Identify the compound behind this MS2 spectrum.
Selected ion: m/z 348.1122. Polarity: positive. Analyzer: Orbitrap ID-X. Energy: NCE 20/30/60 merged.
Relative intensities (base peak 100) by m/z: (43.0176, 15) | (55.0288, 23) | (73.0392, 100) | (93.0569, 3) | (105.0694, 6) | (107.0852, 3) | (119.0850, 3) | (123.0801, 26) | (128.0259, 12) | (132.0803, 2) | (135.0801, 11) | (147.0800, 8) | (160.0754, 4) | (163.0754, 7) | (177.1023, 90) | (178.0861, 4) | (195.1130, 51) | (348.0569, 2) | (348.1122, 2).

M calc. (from [M+H]+): 348.1122 - 1.0073 = 347.1049 Da
Formula: C17H18ClN3O3, +3.6 ppm, RDBE 10 (one of 39 candidates at 5 ppm).
Reading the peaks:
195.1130 C10H15N2O2+, loss of C7H4ClNO
177.1023 C10H13N2O+, loss of C7H6ClNO2
128.0259 C6H7ClN+, loss of C11H12N2O3
123.0801 C8H11O+, loss of C9H8ClN3O2
73.0392 C2H5N2O+, loss of C15H14ClNO2
55.0288 C2H3N2+, loss of C15H16ClNO3
43.0176 C2H3O+, loss of C15H16ClN3O2
Which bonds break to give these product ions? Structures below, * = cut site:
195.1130 *NNC(=O)COc1cccc(C)c1C
128.0259 *Nc1cccc(Cl)c1
123.0801 *Oc1cccc(C)c1C
73.0392 *CC(=O)NN*
Our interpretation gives N-(3-chlorophenyl)-2-[(2,3-dimethylphenoxy)acetyl]hydrazinecarboxamide (C17H18ClN3O3): Cc1cccc(OCC(=O)NNC(=O)Nc2cccc(Cl)c2)c1C
